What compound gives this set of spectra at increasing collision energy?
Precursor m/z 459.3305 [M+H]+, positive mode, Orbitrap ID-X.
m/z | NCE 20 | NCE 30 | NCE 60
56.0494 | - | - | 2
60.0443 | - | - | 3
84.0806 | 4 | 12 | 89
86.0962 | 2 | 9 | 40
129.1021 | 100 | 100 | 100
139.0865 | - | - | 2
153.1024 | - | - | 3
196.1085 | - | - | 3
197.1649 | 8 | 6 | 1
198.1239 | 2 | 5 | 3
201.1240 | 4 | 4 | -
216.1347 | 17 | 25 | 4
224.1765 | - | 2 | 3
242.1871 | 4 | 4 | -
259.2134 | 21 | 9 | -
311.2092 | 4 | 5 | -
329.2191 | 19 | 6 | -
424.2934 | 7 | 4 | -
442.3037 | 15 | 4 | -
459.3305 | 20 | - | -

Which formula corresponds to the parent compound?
C21H42N6O5
What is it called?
LSKL, Inhibitor of Thrombospondin (TSP-1)
Suggested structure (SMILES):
CC(C)CC(N)C(=O)NC(CO)C(=O)NC(CCCCN)C(=O)NC(CC(C)C)C(N)=O
